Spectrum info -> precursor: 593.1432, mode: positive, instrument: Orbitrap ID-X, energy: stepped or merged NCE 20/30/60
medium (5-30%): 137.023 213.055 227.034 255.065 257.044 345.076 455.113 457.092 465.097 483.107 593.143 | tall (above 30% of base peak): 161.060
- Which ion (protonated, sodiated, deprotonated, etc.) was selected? [M+H]+
- Which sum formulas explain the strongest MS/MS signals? 483.107 C28H19O8+, 457.092 C26H17O8+, 345.076 C21H13O5+, 257.044 C14H9O5+, 255.065 C15H11O4+, 213.055 C13H9O3+, 161.060 C10H9O2+, 137.023 C7H5O3+
- Peak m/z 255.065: C15H11O4+
- What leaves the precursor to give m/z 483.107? C6H6O2
- Which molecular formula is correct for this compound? C34H24O10
- Unsaturation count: 23
- Compound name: Mulberrofuran q
- Structure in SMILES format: CC12CC(c3ccc(O)cc3O1)C13OC1(c1ccc(O)cc1O)Oc1cc(-c4cc5ccc(O)cc5o4)cc(O)c1C3C2=O
